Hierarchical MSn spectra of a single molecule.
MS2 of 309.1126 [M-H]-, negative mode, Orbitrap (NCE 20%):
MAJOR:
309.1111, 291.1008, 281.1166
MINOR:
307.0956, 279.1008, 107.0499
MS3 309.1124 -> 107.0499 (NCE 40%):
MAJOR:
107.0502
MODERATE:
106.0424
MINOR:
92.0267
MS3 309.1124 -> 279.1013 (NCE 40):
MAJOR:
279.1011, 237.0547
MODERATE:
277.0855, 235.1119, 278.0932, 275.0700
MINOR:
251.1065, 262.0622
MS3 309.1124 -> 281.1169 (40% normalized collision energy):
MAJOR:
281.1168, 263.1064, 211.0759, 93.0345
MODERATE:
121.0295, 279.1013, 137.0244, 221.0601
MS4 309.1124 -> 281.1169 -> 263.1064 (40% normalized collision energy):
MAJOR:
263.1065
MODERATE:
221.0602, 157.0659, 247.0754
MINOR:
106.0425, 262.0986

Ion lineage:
C19H17O4- -(C12H10O3)-> C7H7O-
C19H17O4- -(CH2O)-> C18H15O3-
C19H17O4- -(CO)-> C18H17O3- -(H2O)-> C18H15O2-
- Formula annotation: C19H18O4
- Structure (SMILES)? CC1Cc2ccc3c(c2C(O)C1)C(=O)c1cccc(O)c1C3O
